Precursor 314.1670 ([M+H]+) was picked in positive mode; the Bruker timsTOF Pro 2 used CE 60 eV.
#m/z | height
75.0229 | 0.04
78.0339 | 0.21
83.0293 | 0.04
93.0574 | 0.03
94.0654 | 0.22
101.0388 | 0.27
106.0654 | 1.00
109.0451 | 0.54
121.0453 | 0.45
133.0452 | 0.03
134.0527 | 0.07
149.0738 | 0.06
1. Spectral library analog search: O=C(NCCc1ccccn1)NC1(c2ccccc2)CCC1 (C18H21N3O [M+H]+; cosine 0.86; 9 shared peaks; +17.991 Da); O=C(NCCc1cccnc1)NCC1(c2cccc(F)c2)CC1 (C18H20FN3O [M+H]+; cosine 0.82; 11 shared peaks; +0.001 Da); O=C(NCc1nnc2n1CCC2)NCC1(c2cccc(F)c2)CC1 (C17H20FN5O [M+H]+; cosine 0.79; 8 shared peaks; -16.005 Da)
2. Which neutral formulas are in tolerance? C18H20FN3O (+2.2 ppm), C11H28N3O3PS (+2.6 ppm), C17H25ClFNO (-3.7 ppm), C12H22F3N3O3 (-5.1 ppm); 27 CHNOPSFCl formulas within 10 ppm
3. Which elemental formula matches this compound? C18H20FN3O
4. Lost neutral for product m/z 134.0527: C9H14N3O
5. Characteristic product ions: 109.0451 = fluorobenzyl
6. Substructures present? urea, benzene ring, pyridine, aryl fluoride
7. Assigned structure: O=C(NCCc1ccccn1)NC1(c2ccc(F)cc2)CCC1
